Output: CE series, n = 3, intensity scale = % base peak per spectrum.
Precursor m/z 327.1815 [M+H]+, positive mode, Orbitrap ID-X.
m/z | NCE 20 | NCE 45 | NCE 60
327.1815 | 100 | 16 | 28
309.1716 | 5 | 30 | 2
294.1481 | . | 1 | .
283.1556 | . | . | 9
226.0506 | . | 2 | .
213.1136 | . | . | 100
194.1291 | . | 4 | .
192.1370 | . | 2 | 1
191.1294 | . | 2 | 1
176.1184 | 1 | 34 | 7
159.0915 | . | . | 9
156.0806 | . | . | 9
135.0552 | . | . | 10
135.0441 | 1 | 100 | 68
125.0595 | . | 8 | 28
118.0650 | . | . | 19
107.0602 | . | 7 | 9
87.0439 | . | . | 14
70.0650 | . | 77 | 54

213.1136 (C12H13N4+) becomes the base peak at high energy, while 327.1815 (C18H23N4O2+) holds that role at low energy.
Fragments: 309.1716 C18H21N4O+; 213.1136 C12H13N4+; 125.0595 C7H9O2+; 87.0439 C4H7O2+; 70.0650 C4H8N+
Formula: C18H22N4O2
Class: Azaspirodecane derivatives
Smiles: C1COC2(CCN(c3nc(-c4cccc(C)c4)nnc3C)CC2)O1
